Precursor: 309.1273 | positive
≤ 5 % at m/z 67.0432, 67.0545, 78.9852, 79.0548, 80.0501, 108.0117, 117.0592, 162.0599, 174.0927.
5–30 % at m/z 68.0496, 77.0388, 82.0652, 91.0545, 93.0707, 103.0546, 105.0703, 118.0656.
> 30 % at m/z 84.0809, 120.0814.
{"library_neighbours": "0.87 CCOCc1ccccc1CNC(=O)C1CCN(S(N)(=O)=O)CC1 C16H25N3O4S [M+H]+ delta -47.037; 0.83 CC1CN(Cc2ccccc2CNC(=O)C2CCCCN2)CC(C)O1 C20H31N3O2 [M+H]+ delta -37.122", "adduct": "[M+H-CH3OH]+", "candidate_formulas": "C16H22ClFN4O (-1.1 ppm), C16H24N2O4S (+1.6 ppm), C9H21F5N6S (-1.8 ppm), C17H25FN2S2 (+5.6 ppm); 58 CHNOPSFCl formulas within 10 ppm", "formula": "C16H24N2O4S", "fragments": "120.0814 C8H10N+, 93.0707 C7H9+, 84.0809 C5H10N+", "diagnostic_ions": "91.0545 = benzyl/tropylium; 84.0809 = tetrahydropyridinium (piperidine type); 77.0388 = phenyl", "groups": "amide, methoxy, sulfonamide, benzene ring, piperidine", "smiles": "COCc1ccccc1CNC(=O)C1CCN(S(C)(=O)=O)CC1", "instrument": "Bruker timsTOF Pro 2", "collision_energy": "60 eV", "ccs": "162.8"}
